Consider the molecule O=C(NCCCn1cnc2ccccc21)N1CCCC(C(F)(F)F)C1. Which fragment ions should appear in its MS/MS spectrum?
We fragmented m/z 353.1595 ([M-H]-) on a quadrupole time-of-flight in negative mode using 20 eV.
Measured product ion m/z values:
Dominant, 30-100%: [117.047,293.141 [C17H17N4O-],333.154 [C17H19F2N4O-]]
Intermediate, 5-30%: [200.084 [C11H10N3O-],353.160 [C17H20F3N4O-]]
Minor, 0-5%: [118.064,175.085]
